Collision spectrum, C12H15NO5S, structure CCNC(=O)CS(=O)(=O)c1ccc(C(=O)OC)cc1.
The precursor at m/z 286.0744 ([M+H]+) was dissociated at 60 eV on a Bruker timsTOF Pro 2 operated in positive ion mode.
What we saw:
m=119.013;h=100 = C7H3O2+
m=75.023;h=67 = C6H3+
m=120.021;h=46 = C7H4O2+
m=103.018;h=39 = C7H3O+
m=104.025;h=22 = C7H4O+
m=92.026;h=19 = C6H4O+
m=77.039;h=16 = C6H5+
m=135.045;h=9 = C8H7O2+
m=74.015;h=7 = C6H2+
m=76.031;h=4 = C6H4+
m=73.008;h=3 = C6H+
m=123.999;h=2 = C6H4OS+
